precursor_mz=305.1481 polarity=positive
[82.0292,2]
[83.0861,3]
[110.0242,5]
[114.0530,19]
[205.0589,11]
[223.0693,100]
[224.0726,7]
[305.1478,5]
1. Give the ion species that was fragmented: [M+H]+
2. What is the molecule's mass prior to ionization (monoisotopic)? 304.1399
3. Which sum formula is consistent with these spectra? C14H19F3N2O2
4. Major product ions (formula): 223.0693 C8H10F3N2O2+, 205.0589 C8H8F3N2O+, 114.0530 C3H7F3N+, 110.0242 C5H4NO2+
5. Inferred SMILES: O=C(Cc1ccon1)N(CCC(F)(F)F)C1CCCCC1
6. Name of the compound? N-cyclohexyl-2-(1,2-oxazol-3-yl)-N-(3,3,3-trifluoropropyl)acetamide
7. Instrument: Bruker timsTOF Pro 2
8. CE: 20 eV
9. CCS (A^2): 165.6
